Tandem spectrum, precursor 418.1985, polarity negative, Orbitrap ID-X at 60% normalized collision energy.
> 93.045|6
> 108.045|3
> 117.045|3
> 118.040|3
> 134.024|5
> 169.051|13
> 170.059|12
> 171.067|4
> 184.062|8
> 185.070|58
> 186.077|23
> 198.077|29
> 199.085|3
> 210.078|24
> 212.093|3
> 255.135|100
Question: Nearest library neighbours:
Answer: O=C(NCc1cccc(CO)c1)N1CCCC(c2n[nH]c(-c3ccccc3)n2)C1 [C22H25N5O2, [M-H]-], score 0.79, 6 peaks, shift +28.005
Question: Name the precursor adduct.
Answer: [M-H]-
Question: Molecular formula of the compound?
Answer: C22H25N7O2
Question: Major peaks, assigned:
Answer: 255.135 C13H15N6-, 210.078 C11H8N5-, 198.077 C10H8N5-, 186.077 C9H8N5-, 185.070 C9H7N5-, 184.062 C9H6N5-, 170.059 C9H6N4-, 169.051 C9H5N4-
Question: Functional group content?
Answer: urea; benzene ring; pyridine; piperazine
Question: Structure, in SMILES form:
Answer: CCOc1ccccc1NC(=O)N1CCN(c2ccc(Nc3cccnc3)nn2)CC1
